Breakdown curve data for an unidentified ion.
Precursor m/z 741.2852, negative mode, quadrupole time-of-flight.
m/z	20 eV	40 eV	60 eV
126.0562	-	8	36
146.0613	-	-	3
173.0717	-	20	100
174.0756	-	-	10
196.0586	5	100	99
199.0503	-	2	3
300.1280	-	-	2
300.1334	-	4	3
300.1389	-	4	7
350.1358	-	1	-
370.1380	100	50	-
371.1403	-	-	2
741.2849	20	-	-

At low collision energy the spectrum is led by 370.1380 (C17H19F3N3O3-); at high energy, 173.0717 (C10H9N2O-) takes over.
How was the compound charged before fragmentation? [2M-H]-. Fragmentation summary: 370.1380 C17H19F3N3O3-; 196.0586 C7H9F3NO2-; 173.0717 C10H9N2O-; 126.0562 C6H8NO2-. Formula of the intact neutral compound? C17H20F3N3O3. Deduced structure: CC(C)C(NC(=O)NCc1cc(=O)[nH]c2ccccc12)C(O)C(F)(F)F.
